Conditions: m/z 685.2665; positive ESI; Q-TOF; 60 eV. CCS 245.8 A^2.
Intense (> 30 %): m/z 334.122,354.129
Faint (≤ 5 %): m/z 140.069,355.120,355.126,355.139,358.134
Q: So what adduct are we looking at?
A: [2M+Na]+
Q: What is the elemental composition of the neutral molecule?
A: C19H19F2NO2
Q: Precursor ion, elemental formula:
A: C38H38F4N2NaO4+
Q: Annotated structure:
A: CC(F)(F)c1cccc(NC(=O)CC2OCCc3ccccc32)c1
